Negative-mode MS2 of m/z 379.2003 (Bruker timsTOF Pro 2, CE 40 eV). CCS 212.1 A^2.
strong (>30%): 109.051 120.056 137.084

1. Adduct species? [M-H]-
2. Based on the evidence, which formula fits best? C19H24N8O
3. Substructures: amide; pyrazole; pyrimidine
4. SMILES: Cc1cc(C)nc(-n2nc(C)c(CC(=O)NC3(c4nnc[nH]4)CCC3)c2C)n1
